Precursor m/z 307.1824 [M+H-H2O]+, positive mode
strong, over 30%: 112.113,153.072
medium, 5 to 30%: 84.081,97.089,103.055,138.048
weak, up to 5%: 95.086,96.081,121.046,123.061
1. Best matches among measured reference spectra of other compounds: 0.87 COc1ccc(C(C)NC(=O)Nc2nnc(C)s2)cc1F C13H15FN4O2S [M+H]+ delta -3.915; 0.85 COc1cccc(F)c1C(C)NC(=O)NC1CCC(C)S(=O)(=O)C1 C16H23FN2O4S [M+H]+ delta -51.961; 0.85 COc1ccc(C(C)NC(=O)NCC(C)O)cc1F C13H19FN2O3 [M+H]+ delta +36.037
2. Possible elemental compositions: C17H25FN2O3 (+2.4 ppm), C15H27F3N2S (+3.0 ppm), C12H28N4O4S (+7.9 ppm); 27 CHNOPSFCl formulas within 10 ppm
3. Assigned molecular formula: C17H25FN2O3
4. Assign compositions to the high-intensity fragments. 153.072 C9H10FO+; 138.048 C8H7FO+; 112.113 C7H14N+
5. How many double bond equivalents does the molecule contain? 6
6. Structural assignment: COc1cc(C(C)NC(=O)N2CCCC2C(C)(C)O)ccc1F
7. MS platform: Bruker timsTOF Pro 2
8. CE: 40 eV
9. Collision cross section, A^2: 173.3
